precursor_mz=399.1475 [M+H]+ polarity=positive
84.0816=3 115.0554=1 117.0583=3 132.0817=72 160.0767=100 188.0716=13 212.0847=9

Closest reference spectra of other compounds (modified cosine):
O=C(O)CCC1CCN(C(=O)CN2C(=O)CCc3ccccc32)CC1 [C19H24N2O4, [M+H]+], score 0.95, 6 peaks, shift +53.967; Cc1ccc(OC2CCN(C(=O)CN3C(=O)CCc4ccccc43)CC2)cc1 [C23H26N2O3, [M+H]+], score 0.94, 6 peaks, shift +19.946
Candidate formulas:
C15H22F4N4O2S (+0.7 ppm), C22H23ClN2O3 (+1.3 ppm), C13H27F4N2O3PS (-3.5 ppm), C18H18F4N4O2 (+9.1 ppm); 151 CHNOPSFCl formulas within 10 ppm
So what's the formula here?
C22H23ClN2O3
Which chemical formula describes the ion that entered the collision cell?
C22H24ClN2O3+
Fragmentation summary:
212.0847 C11H15ClNO+; 188.0716 C11H10NO2+; 160.0767 C10H10NO+; 132.0817 C9H10N+
Lost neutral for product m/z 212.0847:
C11H9NO2
Signature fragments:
84.0816 = tetrahydropyridinium (piperidine type)
What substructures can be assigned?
amide, lactam, benzene ring, piperidine, aryl chloride
Propose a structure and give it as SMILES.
O=C(CN1C(=O)CCc2ccccc21)N1CCC(Oc2ccccc2Cl)CC1
Instrument:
Bruker timsTOF Pro 2
Which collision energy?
40 eV
CCS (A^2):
193.5
